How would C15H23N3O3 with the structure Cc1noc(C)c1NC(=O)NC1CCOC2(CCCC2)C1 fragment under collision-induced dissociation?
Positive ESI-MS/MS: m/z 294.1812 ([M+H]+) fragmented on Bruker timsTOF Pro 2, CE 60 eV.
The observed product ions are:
65.0375; 5 / 67.0545; 34 / 68.0485; 3 / 72.0435; 4 / 77.0387; 100 / 79.0542; 62 / 81.0693; 10 / 91.0541; 32 / 93.0705; 45 / 95.0859; 45 / 96.0447; 4 / 97.0399; 7 / 105.0703; 3 / 111.0561; 12 / 129.0672; 4 / 139.0481; 2
Collision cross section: 166.4
